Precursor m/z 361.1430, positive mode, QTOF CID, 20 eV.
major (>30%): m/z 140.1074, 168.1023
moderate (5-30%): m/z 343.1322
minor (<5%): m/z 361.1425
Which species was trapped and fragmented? [M+H]+
Which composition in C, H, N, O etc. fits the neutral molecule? C18H21ClN4O2
Note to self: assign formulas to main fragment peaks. 343.1322 C18H20ClN4O+, 168.1023 C9H14NO2+, 140.1074 C8H14NO+
What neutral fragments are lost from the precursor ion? H2O (water) to 343.1322
Best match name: N-[1-(2-chlorophenyl)-1H-pyrazol-3-yl]-3-methyl-2-(2-oxopyrrolidin-1-yl)butanamide
Propose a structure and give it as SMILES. CC(C)C(C(=O)Nc1ccn(-c2ccccc2Cl)n1)N1CCCC1=O
